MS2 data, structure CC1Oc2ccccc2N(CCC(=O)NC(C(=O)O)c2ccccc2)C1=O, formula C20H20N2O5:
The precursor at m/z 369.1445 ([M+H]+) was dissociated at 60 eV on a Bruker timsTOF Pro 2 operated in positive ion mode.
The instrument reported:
+++ (> 30 %): [120.0447 [C7H6NO+] / 148.0762 [C9H10NO+]]
++ (5–30 %): [77.0387 [C6H5+] / 103.0542 [C8H7+] / 107.0494 [C7H7O+] / 131.0491 [C9H7O+] / 133.0520 [C8H7NO+] / 164.0703 [C9H10NO2+]]
+ (≤ 5 %): [79.0541 [C6H7+] / 106.0653 [C7H8N+] / 130.0655 [C9H8N+] / 136.0763 [C8H10NO+]]
CCS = 189.7
